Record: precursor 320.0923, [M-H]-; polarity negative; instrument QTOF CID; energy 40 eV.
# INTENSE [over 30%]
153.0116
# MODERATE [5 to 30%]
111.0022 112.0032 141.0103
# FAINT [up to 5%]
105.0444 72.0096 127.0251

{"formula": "C14H16ClN5O2", "groups": "amide, benzene ring, morpholine, aryl chloride", "smiles": "CC1COC(c2cccc(Cl)c2)CN1C(=O)Cn1cnnn1"}
